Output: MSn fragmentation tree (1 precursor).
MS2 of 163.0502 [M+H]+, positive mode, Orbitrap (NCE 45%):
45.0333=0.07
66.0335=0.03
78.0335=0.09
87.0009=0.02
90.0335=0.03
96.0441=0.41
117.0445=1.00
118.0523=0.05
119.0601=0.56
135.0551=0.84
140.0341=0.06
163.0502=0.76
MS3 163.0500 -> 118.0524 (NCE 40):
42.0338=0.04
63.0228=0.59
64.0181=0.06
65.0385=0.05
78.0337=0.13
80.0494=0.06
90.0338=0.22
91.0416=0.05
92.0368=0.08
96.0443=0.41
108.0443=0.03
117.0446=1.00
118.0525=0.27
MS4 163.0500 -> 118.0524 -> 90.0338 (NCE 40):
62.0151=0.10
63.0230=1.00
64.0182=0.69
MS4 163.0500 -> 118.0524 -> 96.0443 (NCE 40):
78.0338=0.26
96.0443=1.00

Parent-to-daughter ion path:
C8H7N2O2+ -(CHO2)-> C7H6N2+ -(CH2N)-> C6H4N+
Formula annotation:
C8H6N2O2
Structural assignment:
O=C(O)c1ccn2ccnc2c1
Proposed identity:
Imidazo[1,2-a]pyridine-7-carboxylic acid
